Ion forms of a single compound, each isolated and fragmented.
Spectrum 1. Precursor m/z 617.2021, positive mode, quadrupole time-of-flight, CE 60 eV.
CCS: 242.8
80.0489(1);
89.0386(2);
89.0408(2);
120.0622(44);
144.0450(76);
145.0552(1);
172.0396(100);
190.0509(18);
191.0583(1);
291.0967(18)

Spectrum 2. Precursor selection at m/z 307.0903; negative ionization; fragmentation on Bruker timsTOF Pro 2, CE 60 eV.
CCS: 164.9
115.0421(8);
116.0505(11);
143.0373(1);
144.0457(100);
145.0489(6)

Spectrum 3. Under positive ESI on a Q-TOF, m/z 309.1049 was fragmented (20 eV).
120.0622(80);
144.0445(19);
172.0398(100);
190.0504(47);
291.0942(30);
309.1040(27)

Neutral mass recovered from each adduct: 308.0974 from 617.2021 as [2M+H]+; 308.0976 from 307.0903 as [M-H]-; 308.0976 from 309.1049 as [M+H]+.
{"formula": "C15H14F2N2O3", "fragments": "from the [M-H]- precursor, 144.0457 C9H6NO-, 116.0505 C8H6N-", "smiles": "O=C(c1cc2ccccc2c(=O)[nH]1)N1CC(F)(F)CC1CO"}
